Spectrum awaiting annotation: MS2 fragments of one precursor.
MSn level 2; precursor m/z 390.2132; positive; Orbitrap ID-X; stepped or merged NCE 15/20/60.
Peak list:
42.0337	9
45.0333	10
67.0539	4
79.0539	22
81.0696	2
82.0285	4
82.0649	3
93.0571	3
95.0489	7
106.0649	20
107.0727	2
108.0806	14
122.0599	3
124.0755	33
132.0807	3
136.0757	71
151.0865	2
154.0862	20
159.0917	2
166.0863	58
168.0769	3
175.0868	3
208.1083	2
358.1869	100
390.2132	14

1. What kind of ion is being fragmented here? [M+H]+
2. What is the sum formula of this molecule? C19H27N5O4
3. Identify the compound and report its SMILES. c1(N2CCC(NCc3cc(COC)cnc3OC)C2)cc(=O)n(C)c(=O)n1C
